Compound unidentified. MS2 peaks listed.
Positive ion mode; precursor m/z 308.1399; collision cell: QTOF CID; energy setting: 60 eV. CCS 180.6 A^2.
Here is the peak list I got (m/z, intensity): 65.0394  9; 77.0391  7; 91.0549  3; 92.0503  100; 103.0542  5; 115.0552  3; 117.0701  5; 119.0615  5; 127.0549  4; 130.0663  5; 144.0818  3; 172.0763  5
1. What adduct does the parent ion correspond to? [M+H]+
2. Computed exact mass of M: 307.1321
3. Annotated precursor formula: C18H18N3O2+
4. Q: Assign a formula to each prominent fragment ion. 130.0663 C9H8N+, 119.0615 C7H7N2+, 103.0542 C8H7+, 92.0503 C6H6N+, 77.0391 C6H5+
5. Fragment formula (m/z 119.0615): C7H7N2+
6. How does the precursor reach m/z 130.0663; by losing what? C9H10N2O2
7. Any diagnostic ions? 91.0549 = benzyl/tropylium, 77.0391 = phenyl
8. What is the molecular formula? C18H17N3O2
9. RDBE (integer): 12
10. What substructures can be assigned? amide, benzene ring, pyridine, pyrimidine
11. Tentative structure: CCc1ccccc1NC(=O)c1cnc2ccc(C)cn2c1=O
